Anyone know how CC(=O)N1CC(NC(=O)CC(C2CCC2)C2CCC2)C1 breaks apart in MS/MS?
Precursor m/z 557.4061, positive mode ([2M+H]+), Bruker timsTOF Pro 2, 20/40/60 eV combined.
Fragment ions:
strong (>30%): 279.207 [C16H27N2O2+]
medium (5-30%): 116.071 238.182
weak (<5%): 74.060 [C3H8NO+] 81.070 [C6H9+] 115.088 [C5H11N2O+] 220.172
Collision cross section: 243.9
